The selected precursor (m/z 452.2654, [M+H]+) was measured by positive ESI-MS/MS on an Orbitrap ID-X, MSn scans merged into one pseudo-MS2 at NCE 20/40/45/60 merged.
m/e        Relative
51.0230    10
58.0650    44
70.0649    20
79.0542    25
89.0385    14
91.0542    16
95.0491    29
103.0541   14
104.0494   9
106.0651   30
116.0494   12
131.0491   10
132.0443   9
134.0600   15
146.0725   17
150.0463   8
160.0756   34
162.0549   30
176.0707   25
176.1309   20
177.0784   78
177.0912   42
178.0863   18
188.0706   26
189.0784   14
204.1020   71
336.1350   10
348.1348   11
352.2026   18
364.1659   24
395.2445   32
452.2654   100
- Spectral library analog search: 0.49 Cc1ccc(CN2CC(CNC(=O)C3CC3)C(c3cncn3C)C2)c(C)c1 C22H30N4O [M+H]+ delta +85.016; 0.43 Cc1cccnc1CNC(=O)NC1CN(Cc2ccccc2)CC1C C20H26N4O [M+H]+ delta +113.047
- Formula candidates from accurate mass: C25H33N5O3 (-0.5 ppm), C18H38F4N3O3P (-1.3 ppm), C19H34N9O2P (+1.8 ppm), C14H35F2N7O7 (+3.4 ppm); 37 CHNOPSFCl formulas within 5 ppm
- Deduce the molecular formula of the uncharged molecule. C25H33N5O3
- What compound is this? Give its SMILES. CNC(=O)N1N=C(c2ccc(N3CCN(C)CC3)cc2)c2cc(OC)c(OC)cc2CC1C
- Name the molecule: (rac)-BAY1238097
